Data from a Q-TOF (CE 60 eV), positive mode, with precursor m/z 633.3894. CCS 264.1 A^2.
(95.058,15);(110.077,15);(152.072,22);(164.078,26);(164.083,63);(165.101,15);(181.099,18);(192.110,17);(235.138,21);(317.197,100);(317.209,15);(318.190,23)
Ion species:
[2M+H]+
Neutral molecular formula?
C17H24N4O2
Elemental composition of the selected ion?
C34H49N8O4+
Main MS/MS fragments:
317.197 C17H25N4O2+, 164.083 C8H10N3O+, 152.072 C8H10NO2+
Library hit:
1-(5-tert-butyl-1,2-oxazole-3-carbonyl)-4-(3-methyl-1H-pyrazol-4-yl)piperidine
Propose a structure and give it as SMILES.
n1[nH]cc(C2CCN(C(=O)c3cc(C(C)(C)C)on3)CC2)c1C
